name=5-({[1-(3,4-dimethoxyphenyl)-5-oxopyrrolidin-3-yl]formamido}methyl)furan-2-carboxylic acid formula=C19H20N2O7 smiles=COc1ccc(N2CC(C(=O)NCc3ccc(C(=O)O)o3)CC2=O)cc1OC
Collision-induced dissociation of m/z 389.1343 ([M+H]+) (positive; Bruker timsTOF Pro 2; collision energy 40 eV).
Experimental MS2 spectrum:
• 125.024 11 (C6H5O3+)
• 150.056 4 (C8H8NO2+)
• 151.063 8 (C8H9NO2+)
• 166.087 100 (C9H12NO2+)
• 179.058 2 (C9H9NO3+)
• 215.018 3
• 220.097 3 (C12H14NO3+)
• 244.097 4
• 246.077 2 (C13H12NO4+)
Ion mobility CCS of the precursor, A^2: 188.5
